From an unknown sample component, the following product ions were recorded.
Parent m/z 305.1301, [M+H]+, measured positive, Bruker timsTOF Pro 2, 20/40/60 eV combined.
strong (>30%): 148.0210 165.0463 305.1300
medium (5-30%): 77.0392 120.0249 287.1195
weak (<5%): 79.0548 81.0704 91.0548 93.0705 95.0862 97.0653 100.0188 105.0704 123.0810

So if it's [M+H]+, the molecule itself is 305.1301 - 1.0073 = 304.1228 Da.
44 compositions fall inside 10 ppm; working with C16H17FN2O3 (+1.7 ppm; RDBE 9).
Major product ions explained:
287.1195 C16H16FN2O2+, loss of water (H2O)
165.0463 C8H6FN2O+, loss of C8H12O2
148.0210 C8H3FNO+, loss of C8H15NO2
120.0249 C7H3FN+, loss of C9H15NO3
Compound: N#Cc1c(F)cccc1C(=O)NC1CC(O)C12CCOCC2; Formula: C16H17FN2O3
